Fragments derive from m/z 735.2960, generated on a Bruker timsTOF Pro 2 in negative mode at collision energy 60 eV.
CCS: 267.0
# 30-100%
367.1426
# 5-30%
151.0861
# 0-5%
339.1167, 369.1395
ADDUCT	[2M-H]-
FORMULA	C16H24N4O4S
SMILES	O=C1CCC(NS(=O)(=O)c2cnn(C3CCOCC3)c2)C2(CCC2)N1
